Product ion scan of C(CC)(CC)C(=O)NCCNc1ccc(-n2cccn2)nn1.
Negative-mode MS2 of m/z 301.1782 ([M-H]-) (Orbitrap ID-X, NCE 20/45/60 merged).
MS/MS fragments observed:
41.998(7%) 50.003(4%) 65.014(2%) 67.030(10%) 109.052(6%)
114.092(14%) 119.036(3%) 160.062(79%) 186.078(3%) 203.104(16%)
301.177(100%)
